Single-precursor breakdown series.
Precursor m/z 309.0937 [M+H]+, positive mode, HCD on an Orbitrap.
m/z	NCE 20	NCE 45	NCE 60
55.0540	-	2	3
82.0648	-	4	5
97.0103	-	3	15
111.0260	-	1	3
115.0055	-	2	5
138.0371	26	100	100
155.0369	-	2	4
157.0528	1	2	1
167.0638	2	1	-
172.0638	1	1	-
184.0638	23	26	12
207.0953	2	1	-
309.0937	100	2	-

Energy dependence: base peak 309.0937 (C14H18ClN4S+) at low CE -> 138.0371 (C7H8NS+) at high CE.
- Suggest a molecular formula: C14H17ClN4S
- Molecular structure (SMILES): Clc1cnn(CC2CN(Cc3nc4c(s3)CCC4)C2)c1
